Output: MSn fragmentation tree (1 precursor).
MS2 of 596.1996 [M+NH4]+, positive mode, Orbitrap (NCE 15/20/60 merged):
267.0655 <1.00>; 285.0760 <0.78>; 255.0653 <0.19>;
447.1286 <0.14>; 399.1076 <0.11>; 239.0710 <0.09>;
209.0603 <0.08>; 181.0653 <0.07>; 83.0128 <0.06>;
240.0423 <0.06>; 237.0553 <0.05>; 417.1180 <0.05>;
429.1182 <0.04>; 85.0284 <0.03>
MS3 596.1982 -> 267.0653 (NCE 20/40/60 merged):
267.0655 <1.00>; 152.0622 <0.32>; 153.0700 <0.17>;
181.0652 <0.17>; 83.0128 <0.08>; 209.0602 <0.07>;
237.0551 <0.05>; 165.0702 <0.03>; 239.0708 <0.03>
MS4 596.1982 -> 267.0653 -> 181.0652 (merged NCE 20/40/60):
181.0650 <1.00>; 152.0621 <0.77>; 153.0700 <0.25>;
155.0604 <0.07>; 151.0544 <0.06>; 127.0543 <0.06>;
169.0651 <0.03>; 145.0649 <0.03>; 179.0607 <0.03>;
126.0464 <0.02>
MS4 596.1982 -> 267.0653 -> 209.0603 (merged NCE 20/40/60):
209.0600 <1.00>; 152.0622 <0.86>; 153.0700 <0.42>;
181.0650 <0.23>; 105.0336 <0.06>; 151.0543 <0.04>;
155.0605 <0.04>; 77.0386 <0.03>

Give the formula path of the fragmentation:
C27H34NO14+ -(C11H23NO10)-> C16H11O4+ -(C2H2O2)-> C14H9O2+
Q: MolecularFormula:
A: C27H30O14
Q: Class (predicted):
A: Anthracenes / Anthraquinones
Q: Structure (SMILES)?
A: COc1c(CO)c(OC2OC(COC3OCC(O)C(O)C3O)C(O)C(O)C2O)cc2c1C(=O)c1ccccc1C2=O
Q: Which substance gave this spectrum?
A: damnacanthol-3-O-beta-primeveroside
